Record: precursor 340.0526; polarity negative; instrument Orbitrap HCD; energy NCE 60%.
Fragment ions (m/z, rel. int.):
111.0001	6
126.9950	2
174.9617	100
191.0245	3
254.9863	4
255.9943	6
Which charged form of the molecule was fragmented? [M-H]-
Identify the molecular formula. C14H16ClN3O3S
What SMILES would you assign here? O=S(=O)(Nc1cnn(C2CCOCC2)c1)c1cccc(Cl)c1
